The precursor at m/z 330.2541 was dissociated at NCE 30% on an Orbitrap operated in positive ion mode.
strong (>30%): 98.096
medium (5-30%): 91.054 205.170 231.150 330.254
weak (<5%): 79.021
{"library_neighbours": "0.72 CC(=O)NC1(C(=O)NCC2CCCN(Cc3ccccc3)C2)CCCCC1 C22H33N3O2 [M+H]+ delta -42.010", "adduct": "[M+H]+", "candidate_formulas": "C20H31N3O (+0.3 ppm), C17H32FN3O2 (-3.1 ppm), C15H31F4N3 (+4.3 ppm), C18H36NO2P (-4.7 ppm); 5 CHNOPSFCl formulas within 5 ppm", "formula": "C20H31N3O", "fragments": "231.150 C14H19N2O+; 205.170 C13H21N2+; 98.096 C6H12N+; 91.054 C7H7+", "diagnostic_ions": "91.054 = benzyl/tropylium", "smiles": "O=C(NC1CCCCC1)N(Cc1ccccc1)CC1CCNCC1"}
